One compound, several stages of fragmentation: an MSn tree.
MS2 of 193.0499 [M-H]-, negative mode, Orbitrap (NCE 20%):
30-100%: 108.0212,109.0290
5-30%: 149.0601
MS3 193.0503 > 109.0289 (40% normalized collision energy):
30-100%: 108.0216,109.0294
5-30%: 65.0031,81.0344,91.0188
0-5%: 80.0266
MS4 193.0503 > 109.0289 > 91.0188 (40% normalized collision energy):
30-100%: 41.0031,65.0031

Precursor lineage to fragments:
C10H9O4- -(C4H4O2)-> C6H5O2- -(H2O)-> C6H3O-
{"formula": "C10H10O4", "smiles": "O=C(O)CC1COc2ccccc2O1"}
